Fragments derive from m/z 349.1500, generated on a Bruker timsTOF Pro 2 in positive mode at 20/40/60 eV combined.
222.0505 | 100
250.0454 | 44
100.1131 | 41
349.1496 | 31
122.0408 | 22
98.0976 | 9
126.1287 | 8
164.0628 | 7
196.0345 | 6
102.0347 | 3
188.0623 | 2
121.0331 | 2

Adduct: [M+H]+
Neutral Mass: 348.1420
Formula: C17H21FN4OS
Precursor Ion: C17H22FN4OS+
Smiles: CC1CCN(C(=O)C(C)Sc2nc(-c3ccccc3F)n[nH]2)CC1
